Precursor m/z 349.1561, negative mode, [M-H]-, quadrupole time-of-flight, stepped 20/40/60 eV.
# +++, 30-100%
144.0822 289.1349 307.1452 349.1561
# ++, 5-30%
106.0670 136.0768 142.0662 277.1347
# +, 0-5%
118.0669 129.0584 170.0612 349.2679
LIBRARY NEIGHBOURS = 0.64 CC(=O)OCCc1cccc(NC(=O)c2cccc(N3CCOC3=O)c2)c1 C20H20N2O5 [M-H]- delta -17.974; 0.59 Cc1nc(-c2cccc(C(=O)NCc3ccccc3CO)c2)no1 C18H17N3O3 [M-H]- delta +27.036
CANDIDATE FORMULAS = C14H27F4O3P (-0.1 ppm), C21H22N2O3 (+1.0 ppm), C11H23FN8O2S (-4.3 ppm), C13H27ClN6OS (-6.2 ppm); 56 CHNOPSFCl formulas within 10 ppm
FORMULA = C21H22N2O3
NEUTRAL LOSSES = C2H2O (ketene) to 307.1452; C2H4O2 (acetic acid) to 289.1349
SMILES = CC(=O)OCCc1cccc(NC(=O)Cc2c[nH]c3cccc(C)c23)c1
NAME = 2-{3-[2-(4-methyl-1H-indol-3-yl)acetamido]phenyl}ethyl acetate
